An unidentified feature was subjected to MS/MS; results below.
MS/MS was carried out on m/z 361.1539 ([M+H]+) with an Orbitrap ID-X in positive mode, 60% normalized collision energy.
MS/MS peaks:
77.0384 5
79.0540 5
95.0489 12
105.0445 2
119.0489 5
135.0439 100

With [M+H]+ as the ion type, we get M = 361.1539 - 1.0073 = 360.1466.
The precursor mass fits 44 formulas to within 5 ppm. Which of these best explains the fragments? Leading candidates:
C17H21ClN6O +0.2 ppm, 100%
C14H24N4O5S -0.3 ppm, 100%
C16H21N6O2P +0.7 ppm, 100%
C12H18F2N8O3 -1.0 ppm, 100%
C22H20N2O3 -2.1 ppm, 100%
Coverage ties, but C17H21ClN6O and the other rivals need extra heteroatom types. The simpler C22H20N2O3 is right (-2.1 ppm; RDBE 14).
Diagnostic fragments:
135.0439 C8H7O2+, loss of C14H14N2O; methylenedioxybenzyl or methoxybenzoyl
119.0489 C8H7O+, loss of C14H14N2O2
95.0489 C6H7O+, loss of C16H14N2O2
79.0540 C6H7+, loss of C16H14N2O3
77.0384 C6H5+, loss of C16H16N2O3; phenyl
Explained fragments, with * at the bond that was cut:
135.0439 *C(=O)c1ccccc1OC
119.0489 *C(=O)c1cccc(C)c1
95.0489 *Oc1ccccc1*
Our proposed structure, c1cccc(C(=O)Nc2cccc(NC(=O)c3cccc(C)c3)c2)c1OC, matches the formula C22H20N2O3.
